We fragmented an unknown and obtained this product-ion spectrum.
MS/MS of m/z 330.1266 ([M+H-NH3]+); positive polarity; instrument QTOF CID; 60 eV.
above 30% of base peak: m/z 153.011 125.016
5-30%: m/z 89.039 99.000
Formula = C19H23ClN2O2
Smiles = Cc1ccc(C(=O)NC2(C(N)=O)C3CC4CC(C3)CC2C4)c(Cl)c1
